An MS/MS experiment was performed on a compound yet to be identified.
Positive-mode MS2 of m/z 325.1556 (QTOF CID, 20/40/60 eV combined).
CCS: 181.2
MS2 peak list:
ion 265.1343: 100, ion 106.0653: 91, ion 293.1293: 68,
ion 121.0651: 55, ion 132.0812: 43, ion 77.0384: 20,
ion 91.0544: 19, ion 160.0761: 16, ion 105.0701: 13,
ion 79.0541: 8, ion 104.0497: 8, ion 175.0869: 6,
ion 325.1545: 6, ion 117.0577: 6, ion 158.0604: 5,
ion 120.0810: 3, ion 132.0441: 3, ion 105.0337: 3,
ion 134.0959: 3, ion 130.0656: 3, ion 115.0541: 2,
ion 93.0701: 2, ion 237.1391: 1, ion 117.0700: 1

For [M+H]+ the neutral molecule weighs 325.1556 - 1.0073 = 324.1483.
The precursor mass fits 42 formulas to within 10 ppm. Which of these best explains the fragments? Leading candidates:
C19H20N2O3 +2.9 ppm, 99%
C9H18F2N8O3 +4.1 ppm, 87%
C14H21ClN6O +5.5 ppm, 98%
C13H21N6O2P +6.1 ppm, 85%
Discriminating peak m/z 237.1391: C19H20N2O3 explains as C16H17N2+; C14H21ClN6O has no candidate.
Going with C19H20N2O3 here - most fragments fit it, +2.9 ppm off, RDBE 11.
Which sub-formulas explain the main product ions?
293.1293 C18H17N2O2+, loss of methanol (CH4O)
265.1343 C17H17N2O+, loss of C2H4O2
132.0812 C9H10N+, loss of C10H11NO3
121.0651 C8H9O+, loss of C11H12N2O2
106.0653 C7H8N+, loss of C12H13NO3
91.0544 C7H7+, loss of C12H14N2O3; benzyl/tropylium
77.0384 C6H5+, loss of C13H16N2O3; phenyl
For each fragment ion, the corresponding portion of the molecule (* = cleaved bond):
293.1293 *C(C(=O)NC1CCN(c2ccccc2)C1=O)c1ccccc1
121.0651 *C(OC)c1ccccc1
106.0653 *CN(*)c1ccccc1
91.0544 *C(*)c1ccccc1
Confirmed: COC(C(=O)NC1CCN(c2ccccc2)C1=O)c1ccccc1 (C19H20N2O3).
